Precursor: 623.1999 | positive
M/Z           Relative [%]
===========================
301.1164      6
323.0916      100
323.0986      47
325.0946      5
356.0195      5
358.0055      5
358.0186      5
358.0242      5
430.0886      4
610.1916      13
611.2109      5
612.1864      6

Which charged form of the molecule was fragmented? [2M+Na]+
Identify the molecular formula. C15H16N4OS
Functional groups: benzene ring; pyrazole; pyrimidine
Structure, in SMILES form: Cc1cc2nc(N3CCS(=O)CC3)c3ccccc3n2n1
Instrument: Bruker timsTOF Pro 2
CE: stepped 20/40/60 eV
Collision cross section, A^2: 279.9
